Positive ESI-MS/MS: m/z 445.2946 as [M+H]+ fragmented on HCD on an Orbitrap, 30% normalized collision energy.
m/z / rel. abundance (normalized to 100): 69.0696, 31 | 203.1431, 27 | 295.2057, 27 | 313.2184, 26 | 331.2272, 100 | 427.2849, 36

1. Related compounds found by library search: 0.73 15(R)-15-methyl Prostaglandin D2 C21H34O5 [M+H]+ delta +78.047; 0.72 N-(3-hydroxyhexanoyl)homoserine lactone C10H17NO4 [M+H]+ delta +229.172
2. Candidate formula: C27H40O5
3. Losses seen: H2O (water) to 427.2849
4. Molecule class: Lipids and lipid-like molecules > Prenol lipids > Triterpenoids
5. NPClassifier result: Terpenoids / Steroids / Spirostane steroids
6. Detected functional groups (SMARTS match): ketone, alcohol, steroid-type tetracycle
7. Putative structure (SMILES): C12C(CC3C4CCC5CC(O)C(O)CC5(C)C4=CC(=O)C31C)OC1(CCC(C)CO1)C2C
8. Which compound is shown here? 9(11)-Dehydromanogenin
9. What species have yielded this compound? Agave vivipara, Agave cantala
